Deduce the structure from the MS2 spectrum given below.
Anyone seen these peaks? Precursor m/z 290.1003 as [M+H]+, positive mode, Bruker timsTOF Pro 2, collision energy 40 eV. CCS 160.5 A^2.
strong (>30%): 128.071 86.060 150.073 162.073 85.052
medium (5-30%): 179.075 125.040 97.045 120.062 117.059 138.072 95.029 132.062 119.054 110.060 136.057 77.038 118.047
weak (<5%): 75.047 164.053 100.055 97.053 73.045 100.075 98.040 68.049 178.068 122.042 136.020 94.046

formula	C13H14F3NO3
smiles	O=C(COc1ccccc1F)N1CCC(O)(C(F)F)C1
